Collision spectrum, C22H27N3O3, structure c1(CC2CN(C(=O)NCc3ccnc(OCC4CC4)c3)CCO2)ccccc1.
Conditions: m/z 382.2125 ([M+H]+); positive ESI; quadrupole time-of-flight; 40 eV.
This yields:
mz:74.0604 | y:51; mz:91.0543 | y:339; mz:115.0548 | y:23; mz:117.0704 | y:316; mz:151.0506 | y:481; mz:178.1231 | y:999; mz:205.0988 | y:25; mz:328.1666 | y:130
CCS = 198.8
